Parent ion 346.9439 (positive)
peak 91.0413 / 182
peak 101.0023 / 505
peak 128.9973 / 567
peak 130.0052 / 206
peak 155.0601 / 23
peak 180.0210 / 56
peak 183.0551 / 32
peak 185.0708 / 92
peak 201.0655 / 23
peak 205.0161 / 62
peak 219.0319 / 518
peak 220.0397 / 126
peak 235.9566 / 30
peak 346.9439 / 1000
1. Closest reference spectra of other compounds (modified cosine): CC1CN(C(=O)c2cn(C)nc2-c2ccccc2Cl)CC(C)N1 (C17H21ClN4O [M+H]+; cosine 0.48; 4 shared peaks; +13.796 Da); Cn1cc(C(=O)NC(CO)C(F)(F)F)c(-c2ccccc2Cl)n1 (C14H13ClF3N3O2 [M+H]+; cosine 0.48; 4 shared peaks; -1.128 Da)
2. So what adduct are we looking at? [M+H]+
3. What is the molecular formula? C11H8ClIN2O
4. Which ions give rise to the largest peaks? 220.0397 C11H9ClN2O+, 219.0319 C11H8ClN2O+, 205.0161 C10H6ClN2O+, 185.0708 C11H9N2O+, 183.0551 C11H7N2O+, 130.0052 C5H5ClNO+, 128.9973 C5H4ClNO+, 91.0413 C6H5N+
5. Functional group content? pyridine; aryl chloride
6. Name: 3-((2-chloropyridin-4-yl)oxy)-6-iodo-2-methylpyridine
7. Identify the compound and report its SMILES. Cc1nc(I)ccc1Oc1ccnc(Cl)c1
8. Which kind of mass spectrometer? Orbitrap ID-X
9. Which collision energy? merged NCE 20/45/60
